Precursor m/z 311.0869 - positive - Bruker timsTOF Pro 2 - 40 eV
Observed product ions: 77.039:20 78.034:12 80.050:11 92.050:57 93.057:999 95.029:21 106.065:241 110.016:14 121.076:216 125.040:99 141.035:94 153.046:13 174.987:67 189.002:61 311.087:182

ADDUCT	[M+H]+
NEUTRAL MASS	310.0787
CANDIDATE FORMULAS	C11H16F2N2O4S (-0.8 ppm), C12H20FO4PS (-2.5 ppm), C14H15FN2O3S (+2.8 ppm); 67 CHNOPSFCl formulas within 10 ppm
FORMULA	C14H15FN2O3S
FRAGMENTS	174.987 C6H4FO3S+; 125.040 C7H6FO+; 121.076 C7H9N2+; 106.065 C7H8N+; 93.057 C6H7N+
SMILES	COc1ccc(S(=O)(=O)NCCc2cccnc2)cc1F
